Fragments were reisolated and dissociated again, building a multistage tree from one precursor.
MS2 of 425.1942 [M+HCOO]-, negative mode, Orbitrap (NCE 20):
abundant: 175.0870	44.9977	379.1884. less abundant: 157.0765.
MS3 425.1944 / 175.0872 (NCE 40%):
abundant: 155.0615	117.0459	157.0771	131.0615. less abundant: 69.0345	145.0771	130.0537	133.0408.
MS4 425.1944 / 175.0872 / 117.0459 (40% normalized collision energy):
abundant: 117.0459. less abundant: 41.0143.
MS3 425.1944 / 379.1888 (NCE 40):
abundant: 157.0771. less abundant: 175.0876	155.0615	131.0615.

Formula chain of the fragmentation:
C21H25N6O4-, minus C11H14N4O3 gives C10H11N2O-, minus C3H6O gives C7H5N2-
C21H25N6O4-, minus CH2O2 gives C20H23N6O2-
So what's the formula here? C20H24N6O2. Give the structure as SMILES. O=C(Nc1ccccc1N1CCCC1=O)NC1CCCN(c2ncccn2)C1.
